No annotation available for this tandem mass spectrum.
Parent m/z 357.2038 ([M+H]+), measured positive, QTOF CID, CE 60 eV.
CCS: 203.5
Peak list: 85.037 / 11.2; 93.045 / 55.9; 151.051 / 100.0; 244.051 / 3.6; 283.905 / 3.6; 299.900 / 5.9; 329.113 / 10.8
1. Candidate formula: C18H24N6O2
2. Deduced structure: Cn1cc(C(N)=O)cc1C(=O)N1CCCC1c1nnc2n1CCCCC2
